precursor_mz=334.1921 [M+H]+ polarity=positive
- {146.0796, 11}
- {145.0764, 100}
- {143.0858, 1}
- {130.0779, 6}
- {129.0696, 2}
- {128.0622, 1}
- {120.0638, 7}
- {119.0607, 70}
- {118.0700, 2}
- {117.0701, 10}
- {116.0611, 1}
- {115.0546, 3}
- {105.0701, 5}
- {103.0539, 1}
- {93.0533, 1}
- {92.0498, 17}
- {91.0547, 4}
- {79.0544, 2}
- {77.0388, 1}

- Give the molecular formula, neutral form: C21H23N3O
- Identify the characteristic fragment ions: 91.0547 = benzyl/tropylium
- Annotated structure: Cc1ccn2cc(CNC(=O)Cc3ccc4c(c3)CCCC4)nc2c1
- Identify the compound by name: N-({7-methylimidazo[1,2-a]pyridin-2-yl}methyl)-2-(5,6,7,8-tetrahydronaphthalen-2-yl)acetamide
- MS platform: Bruker timsTOF Pro 2
- Energy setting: 60 eV
- CCS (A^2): 190.9
